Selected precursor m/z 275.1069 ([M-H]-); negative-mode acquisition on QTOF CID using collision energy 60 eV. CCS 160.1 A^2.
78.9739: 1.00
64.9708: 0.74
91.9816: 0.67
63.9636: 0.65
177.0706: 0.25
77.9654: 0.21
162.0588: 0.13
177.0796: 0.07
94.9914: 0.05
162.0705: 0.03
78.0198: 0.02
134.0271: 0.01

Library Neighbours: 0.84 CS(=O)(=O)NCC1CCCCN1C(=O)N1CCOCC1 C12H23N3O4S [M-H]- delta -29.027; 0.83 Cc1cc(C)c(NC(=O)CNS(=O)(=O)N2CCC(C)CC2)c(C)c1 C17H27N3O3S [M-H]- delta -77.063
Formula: C11H20N2O4S
Fragments: 177.0706 C6H13N2O2S-; 162.0588 C6H12NO2S-; 94.9914 H3N2O2S-; 91.9816 CH2NO2S-; 78.9739 HNO2S-; 77.9654 NO2S-; 64.9708 HO2S-; 63.9636 O2S-
Smiles: CC1CCCN(S(=O)(=O)N2CCC(C(=O)O)C2)C1
